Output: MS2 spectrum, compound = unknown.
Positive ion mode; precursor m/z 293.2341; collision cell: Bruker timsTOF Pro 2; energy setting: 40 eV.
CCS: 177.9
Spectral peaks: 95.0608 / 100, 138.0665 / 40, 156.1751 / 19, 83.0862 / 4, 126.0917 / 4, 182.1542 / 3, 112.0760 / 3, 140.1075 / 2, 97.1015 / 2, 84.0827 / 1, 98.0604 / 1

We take [M+H]+, so the intact neutral weighs 293.2341 - 1.0073 = 292.2268 Da.
We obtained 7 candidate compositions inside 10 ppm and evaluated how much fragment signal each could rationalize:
C16H28N4O +1.8 ppm, 100%
C13H29FN4O2 -2.2 ppm, 15%
C14H33N2O2P -3.9 ppm, 37%
C15H33ClN2O -4.5 ppm, 33%
Chosen: C16H28N4O. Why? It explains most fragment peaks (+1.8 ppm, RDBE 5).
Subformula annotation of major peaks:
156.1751 C10H22N+, loss of C6H7N3O
138.0665 C6H8N3O+, loss of C10H21N
126.0917 C7H12NO+, loss of C9H17N3
95.0608 C5H7N2+, loss of C11H22N2O
83.0862 C6H11+, loss of C10H18N4O
Candidate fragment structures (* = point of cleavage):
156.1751 *N1CCCCC1CCC(C)C
138.0665 *C(=O)NCc1nccn1C
126.0917 *CC1CCCCN1C(*)=O
95.0608 *Cc1nccn1C
Name: N-[(1-methyl-1H-imidazol-2-yl)methyl]-2-(3-methylbutyl)piperidine-1-carboxamide; Formula: C16H28N4O; SMILES: CC(C)CCC1CCCCN1C(=O)NCc1nccn1C
